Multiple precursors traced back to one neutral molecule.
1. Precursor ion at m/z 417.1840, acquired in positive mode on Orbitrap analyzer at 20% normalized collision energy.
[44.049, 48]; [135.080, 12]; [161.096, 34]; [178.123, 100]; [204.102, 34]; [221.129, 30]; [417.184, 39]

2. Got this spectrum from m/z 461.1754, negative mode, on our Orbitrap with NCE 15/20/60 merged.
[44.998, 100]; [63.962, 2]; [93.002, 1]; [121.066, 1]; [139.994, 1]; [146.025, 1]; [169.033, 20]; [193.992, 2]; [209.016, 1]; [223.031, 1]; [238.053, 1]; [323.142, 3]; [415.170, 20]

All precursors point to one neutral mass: 416.1767 from 417.1840 as [M+H]+, 416.1772 from 461.1754 as [M+HCOO]-.
Q: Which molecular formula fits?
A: C22H28N2O4S
Q: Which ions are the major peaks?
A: from the [M+H]+ precursor, 221.129 C12H17N2O2+; 204.102 C12H14NO2+; 178.123 C11H16NO+; 161.096 C11H13O+; 44.049 C2H6N+
Q: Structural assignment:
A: CCS(=O)(=O)c1ccc(C(C)NC(=O)N2CCCc3cc(OC)ccc3C2)cc1
